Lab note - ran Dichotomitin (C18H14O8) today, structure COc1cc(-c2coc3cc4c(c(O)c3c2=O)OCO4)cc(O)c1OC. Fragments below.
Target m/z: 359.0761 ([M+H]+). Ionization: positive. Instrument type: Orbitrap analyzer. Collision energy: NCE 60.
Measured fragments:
       peak mass/charge   INTENSITY  annotation
-----------------------------------------------
          1    119.0489          23      C8H7O+
          2    164.0467          24     C9H8O3+
          3    181.0132          35
          4    198.0157          23
          5    241.0498         100
          6    256.0368          97
          7    269.0449          31    C15H9O5+
          8    270.0527          99   C15H10O5+
          9    284.0324          24    C15H8O6+
         10    298.0477          28   C16H10O6+
         11    315.0504          35   C16H11O7+
         12    343.0454          31   C17H11O8+
